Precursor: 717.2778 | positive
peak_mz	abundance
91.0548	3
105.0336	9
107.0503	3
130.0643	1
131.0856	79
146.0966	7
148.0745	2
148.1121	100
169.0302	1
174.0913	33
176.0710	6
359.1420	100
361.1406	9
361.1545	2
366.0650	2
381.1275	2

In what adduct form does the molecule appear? [2M+H]+. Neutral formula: C19H22N2O3S. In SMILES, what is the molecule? CS(=O)(=O)c1ccc(CNC(=O)N2CCC(c3ccccc3)C2)cc1. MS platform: Bruker timsTOF Pro 2. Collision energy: 60 eV. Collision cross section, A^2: 259.3.
